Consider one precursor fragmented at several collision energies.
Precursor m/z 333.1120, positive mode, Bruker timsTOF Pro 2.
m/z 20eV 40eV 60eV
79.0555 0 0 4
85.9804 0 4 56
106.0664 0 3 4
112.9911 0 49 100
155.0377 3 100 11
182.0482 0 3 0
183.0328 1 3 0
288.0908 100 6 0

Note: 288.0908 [C15H15ClN3O+] is the top peak at low CE, replaced by 112.9911 [C4H2ClN2+] once the energy is high.
Adduct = [M+H]+
Fragments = 288.0908 C15H15ClN3O+; 155.0377 C7H8ClN2+; 112.9911 C4H2ClN2+
Formula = C16H17ClN4O2
Smiles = CC(C)c1ncc(Cl)c(C(=O)NC(C(N)=O)c2ccccc2)n1
